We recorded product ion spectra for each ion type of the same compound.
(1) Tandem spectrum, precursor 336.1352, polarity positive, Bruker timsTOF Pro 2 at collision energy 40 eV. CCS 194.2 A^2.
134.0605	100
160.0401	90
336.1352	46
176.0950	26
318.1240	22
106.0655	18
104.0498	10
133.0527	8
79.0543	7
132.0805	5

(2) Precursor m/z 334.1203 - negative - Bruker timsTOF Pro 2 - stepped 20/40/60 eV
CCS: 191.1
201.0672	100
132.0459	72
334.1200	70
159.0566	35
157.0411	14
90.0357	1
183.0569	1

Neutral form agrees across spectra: 335.1279 from 336.1352 as [M+H]+; 335.1276 from 334.1203 as [M-H]-.
formula	C19H17N3O3
fragments	from the [M+H]+ precursor, 318.1240 C19H16N3O2+, 176.0950 C10H12N2O+, 160.0401 C9H6NO2+, 134.0605 C8H8NO+, 106.0655 C7H8N+
smiles	Cc1ccc2oc(C(=O)Nc3ccc4c(c3)CCCC(=O)N4)cc2n1
